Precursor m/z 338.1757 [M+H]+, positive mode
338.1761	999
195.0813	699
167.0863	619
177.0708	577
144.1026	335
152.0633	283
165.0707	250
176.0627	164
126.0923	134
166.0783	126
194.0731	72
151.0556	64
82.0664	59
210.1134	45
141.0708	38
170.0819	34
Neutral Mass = 337.1678
Formula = C21H23NO3
Rdbe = 11
Smiles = CC1CN(C(=O)C2CC2c2ccc3ccccc3c2)CC1CC(=O)O
Instrument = Bruker timsTOF Pro 2
Collision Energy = 20/40/60 eV combined
Ccs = 187.5
